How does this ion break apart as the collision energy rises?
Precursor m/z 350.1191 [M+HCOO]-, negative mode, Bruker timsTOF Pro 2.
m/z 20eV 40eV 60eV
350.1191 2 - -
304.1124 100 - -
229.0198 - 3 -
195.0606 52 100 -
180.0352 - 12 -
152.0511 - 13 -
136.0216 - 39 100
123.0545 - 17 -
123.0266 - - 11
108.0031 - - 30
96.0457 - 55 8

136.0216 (C7H6NS-) becomes the base peak at high energy, while 304.1124 (C15H18N3O2S-) holds that role at low energy.
{"formula": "C15H19N3O2S", "smiles": "CSc1ccc(CNC(=O)NCc2c(C)noc2C)cc1"}
